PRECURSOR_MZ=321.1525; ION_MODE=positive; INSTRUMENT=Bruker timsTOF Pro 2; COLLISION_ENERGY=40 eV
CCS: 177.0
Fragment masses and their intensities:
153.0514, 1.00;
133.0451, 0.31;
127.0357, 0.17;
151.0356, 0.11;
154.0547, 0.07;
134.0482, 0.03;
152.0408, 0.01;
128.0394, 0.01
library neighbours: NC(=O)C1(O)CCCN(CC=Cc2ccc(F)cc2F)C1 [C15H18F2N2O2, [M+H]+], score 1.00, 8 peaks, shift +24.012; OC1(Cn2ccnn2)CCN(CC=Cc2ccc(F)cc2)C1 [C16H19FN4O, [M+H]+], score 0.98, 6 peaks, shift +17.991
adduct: [M+H]+
formula: C16H18F2N4O
fragments: 153.0514 C9H7F2+; 151.0356 C9H5F2+; 133.0451 C9H6F+
smiles: OC1(Cn2ccnn2)CCN(CC=Cc2ccc(F)cc2F)C1
